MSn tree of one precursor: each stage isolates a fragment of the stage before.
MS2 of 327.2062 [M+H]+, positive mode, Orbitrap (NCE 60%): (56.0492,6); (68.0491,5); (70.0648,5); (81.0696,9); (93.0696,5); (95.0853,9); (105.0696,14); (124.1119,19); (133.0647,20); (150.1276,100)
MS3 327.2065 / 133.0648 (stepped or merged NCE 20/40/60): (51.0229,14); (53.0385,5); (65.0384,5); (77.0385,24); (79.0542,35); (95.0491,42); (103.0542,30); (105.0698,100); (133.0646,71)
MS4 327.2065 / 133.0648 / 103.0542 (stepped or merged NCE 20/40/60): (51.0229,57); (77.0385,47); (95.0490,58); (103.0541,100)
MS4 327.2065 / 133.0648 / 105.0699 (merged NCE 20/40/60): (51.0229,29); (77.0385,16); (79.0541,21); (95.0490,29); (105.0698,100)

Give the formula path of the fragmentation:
C20H27N2O2+, minus C11H18N2O gives C9H9O+, minus CH2O gives C8H7+
C20H27N2O2+, minus C11H18N2O gives C9H9O+, minus CO gives C8H9+
Question: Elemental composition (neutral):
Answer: C20H26N2O2
Question: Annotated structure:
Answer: O=C(C1CCc2ccccc2O1)N1CC(N2CC3CCCC3C2)C1
